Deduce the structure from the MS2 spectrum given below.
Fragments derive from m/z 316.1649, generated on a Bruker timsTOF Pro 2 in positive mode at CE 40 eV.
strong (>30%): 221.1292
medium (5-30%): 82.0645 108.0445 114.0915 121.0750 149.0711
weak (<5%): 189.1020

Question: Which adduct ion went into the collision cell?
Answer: [M+H]+
Question: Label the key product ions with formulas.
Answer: 221.1292 C12H17N2O2+, 149.0711 C8H9N2O+, 114.0915 C6H12NO+, 108.0445 C6H6NO+, 82.0645 C5H8N+
Question: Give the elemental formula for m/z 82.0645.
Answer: C5H8N+
Question: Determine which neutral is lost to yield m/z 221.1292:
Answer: C5H5NO
Question: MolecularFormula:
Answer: C17H21N3O3
Question: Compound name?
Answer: 3-{[(2S,4R)-4-methoxy-1-(3-methyl-1H-pyrrole-2-carbonyl)pyrrolidin-2-yl]methoxy}pyridine
Question: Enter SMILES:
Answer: COC1CC(COc2cccnc2)N(C(=O)c2[nH]ccc2C)C1
